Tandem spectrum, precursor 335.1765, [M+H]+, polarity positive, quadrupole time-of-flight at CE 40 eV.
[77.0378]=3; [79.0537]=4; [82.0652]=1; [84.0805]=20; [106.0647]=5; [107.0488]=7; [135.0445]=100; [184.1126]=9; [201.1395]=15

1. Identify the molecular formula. C21H22N2O2
2. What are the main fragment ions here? 201.1395 C13H17N2+; 184.1126 C13H14N+; 135.0445 C8H7O2+; 107.0488 C7H7O+; 84.0805 C5H10N+
3. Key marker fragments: 84.0805 = tetrahydropyridinium (piperidine type), 77.0378 = phenyl
4. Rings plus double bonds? 12
5. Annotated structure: Cc1ccc(C(=O)N2CCC(c3cc4ccccc4[nH]3)CC2)c(O)c1
